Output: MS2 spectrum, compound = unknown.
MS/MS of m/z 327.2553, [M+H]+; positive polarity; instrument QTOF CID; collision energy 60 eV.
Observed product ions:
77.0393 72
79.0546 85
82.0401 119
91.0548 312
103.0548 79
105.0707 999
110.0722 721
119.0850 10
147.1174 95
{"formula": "C20H30N4", "smiles": "CC(C)Cc1ccc(CNC(c2nnc3n2CCC3)C(C)C)cc1"}
